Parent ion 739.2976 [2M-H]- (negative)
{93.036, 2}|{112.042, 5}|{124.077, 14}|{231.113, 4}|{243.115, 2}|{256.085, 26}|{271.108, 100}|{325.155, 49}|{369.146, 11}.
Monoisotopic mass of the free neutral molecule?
370.1529
What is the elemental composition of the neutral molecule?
C20H22N2O5
Which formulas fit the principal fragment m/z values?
369.146 C20H21N2O5-; 325.155 C19H21N2O3-; 124.077 C7H10NO-
Compound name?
5-{[1-(1-benzyl-5-oxopyrrolidin-3-yl)-N-methylformamido]methyl}-2-methylfuran-3-carboxylic acid
Structure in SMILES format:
Cc1oc(CN(C)C(=O)C2CC(=O)N(Cc3ccccc3)C2)cc1C(=O)O
MS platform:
Bruker timsTOF Pro 2
CE:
60 eV
Collision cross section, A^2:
265.1
